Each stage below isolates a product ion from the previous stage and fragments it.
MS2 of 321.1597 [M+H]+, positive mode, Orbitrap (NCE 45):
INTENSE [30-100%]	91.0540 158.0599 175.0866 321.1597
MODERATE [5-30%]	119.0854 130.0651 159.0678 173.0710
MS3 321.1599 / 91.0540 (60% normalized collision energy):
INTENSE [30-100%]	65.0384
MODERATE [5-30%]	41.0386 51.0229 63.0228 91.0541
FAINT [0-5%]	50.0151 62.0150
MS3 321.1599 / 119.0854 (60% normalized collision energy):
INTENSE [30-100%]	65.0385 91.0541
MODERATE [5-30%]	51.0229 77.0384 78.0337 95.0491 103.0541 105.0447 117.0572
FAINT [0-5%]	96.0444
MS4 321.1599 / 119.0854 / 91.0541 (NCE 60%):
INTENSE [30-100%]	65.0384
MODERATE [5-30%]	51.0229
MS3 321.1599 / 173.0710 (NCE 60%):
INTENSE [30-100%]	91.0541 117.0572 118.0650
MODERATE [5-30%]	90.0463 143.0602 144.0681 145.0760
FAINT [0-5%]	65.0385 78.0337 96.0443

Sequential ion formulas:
C20H21N2O2+, minus C13H14N2O2 gives C7H7+
C20H21N2O2+, minus C11H10N2O2 gives C9H11+, minus C2H4 gives C7H7+
C20H21N2O2+, minus C10H12O gives C10H9N2O+
Question: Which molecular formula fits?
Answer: C20H20N2O2
Question: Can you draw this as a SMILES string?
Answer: CCC(C(=O)NCc1ccc(-c2ccoc2)nc1)c1ccccc1
